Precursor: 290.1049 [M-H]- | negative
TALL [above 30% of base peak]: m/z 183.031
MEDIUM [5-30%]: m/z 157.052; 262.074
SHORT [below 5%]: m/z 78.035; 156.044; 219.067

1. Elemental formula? C16H13N5O
2. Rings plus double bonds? 13
3. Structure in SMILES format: c1(C#N)ccc2c(c1)nc(NC(=O)c1ccncc1)n2CC
4. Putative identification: N-(5-cyano-1-ethyl-1H-1,3-benzodiazol-2-yl)pyridine-4-carboxamide
5. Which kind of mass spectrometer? Bruker timsTOF Pro 2
6. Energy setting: 40 eV
7. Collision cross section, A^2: 169.4
